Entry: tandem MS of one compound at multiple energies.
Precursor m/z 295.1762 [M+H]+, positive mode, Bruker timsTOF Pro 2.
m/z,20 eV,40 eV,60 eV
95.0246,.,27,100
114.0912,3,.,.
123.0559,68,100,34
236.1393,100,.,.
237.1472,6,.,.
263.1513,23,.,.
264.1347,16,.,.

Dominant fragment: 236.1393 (C12H18N3O2+) at low energy, 95.0246 (C4H3N2O+) at high energy.
Fragments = 264.1347 C13H18N3O3+, 263.1513 C13H19N4O2+, 236.1393 C12H18N3O2+, 123.0559 C6H7N2O+, 95.0246 C4H3N2O+
Formula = C14H22N4O3
Smiles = CCn1cc(C(=O)N2CCCC2(COC)C(=O)NC)cn1
